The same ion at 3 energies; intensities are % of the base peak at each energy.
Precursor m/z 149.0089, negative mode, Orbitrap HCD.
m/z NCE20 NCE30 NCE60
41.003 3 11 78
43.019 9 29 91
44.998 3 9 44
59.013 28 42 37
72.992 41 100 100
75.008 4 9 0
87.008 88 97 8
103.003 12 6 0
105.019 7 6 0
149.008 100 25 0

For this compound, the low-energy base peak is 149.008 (C4H5O6-) and the high-energy base peak is 72.992 (C2HO3-).
Adduct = [M-H]-
Fragments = 103.003 C3H3O4-, 87.008 C3H3O3-, 72.992 C2HO3-, 59.013 C2H3O2-, 44.998 CHO2-, 43.019 C2H3O-, 41.003 C2HO-
Formula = C4H6O6
Np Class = Fatty acids > Fatty Acids and Conjugates > Hydroxy fatty acids
Smiles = O=C(O)C(O)C(O)C(=O)O
Name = Tartaric acid
Reported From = Punica granatum, Vitis vinifera, Tamarindus indica, Phaseolus vulgaris and others
